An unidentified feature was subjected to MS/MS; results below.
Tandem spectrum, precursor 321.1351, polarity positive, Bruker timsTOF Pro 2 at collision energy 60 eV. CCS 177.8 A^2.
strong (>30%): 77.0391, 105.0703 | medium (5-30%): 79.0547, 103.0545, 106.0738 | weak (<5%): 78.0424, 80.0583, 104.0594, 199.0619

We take [M+H]+, so the intact neutral weighs 321.1351 - 1.0073 = 320.1278 Da.
Candidates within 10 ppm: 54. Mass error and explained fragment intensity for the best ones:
C18H16N4O2 +1.6 ppm, 99%
C15H17FN4O3 -2.0 ppm, 99%
C10H20N6O4S +3.6 ppm, 99%
C16H21N2O3P -3.6 ppm, 99%
C17H21ClN2O2 -4.2 ppm, 99%
Tied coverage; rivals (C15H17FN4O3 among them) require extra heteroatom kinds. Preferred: C18H16N4O2, +1.6 ppm, RDBE 13.
Identify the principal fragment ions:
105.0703 C8H9+, loss of C10H8N4O2
103.0545 C8H7+, loss of C10H10N4O2
79.0547 C6H7+, loss of C12H10N4O2
77.0391 C6H5+, loss of C12H12N4O2; phenyl
Thus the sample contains N-{1-[(4-methylphenyl)methyl]-2-oxo-1,2-dihydropyridin-3-yl}pyrazine-2-carboxamide (C18H16N4O2), drawn as c1(C)ccc(Cn2cccc(NC(=O)c3cnccn3)c2=O)cc1.
